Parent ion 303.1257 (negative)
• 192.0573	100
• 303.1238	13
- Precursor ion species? [M-H]-
- Neutral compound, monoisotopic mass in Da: 304.1336
- So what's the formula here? C15H17FN4O2
- Top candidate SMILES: N#Cc1cc(NCC(=O)N2CCCC(C(N)=O)C2)ccc1F
- Annotated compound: 1-{2-[(3-cyano-4-fluorophenyl)amino]acetyl}piperidine-3-carboxamide
- Instrument: Bruker timsTOF Pro 2
- Collision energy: 20 eV
- Collision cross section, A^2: 170.0
